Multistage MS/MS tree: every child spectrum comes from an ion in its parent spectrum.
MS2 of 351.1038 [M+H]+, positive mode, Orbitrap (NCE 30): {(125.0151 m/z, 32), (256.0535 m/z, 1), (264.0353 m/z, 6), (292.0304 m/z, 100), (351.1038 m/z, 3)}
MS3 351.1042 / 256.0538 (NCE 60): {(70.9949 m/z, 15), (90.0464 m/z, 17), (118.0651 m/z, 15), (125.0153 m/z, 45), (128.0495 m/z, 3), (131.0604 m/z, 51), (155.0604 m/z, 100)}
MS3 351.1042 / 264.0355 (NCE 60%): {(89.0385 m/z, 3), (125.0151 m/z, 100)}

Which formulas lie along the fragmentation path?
C16H20ClN4OS+, minus C3H10ClN gives C13H10N3OS+
C16H20ClN4OS+, minus C4H9NO gives C12H11ClN3S+
Question: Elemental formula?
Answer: C16H19ClN4OS
Question: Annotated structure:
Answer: CCCNC(=O)CSc1cc(NCc2ccc(Cl)cc2)ncn1
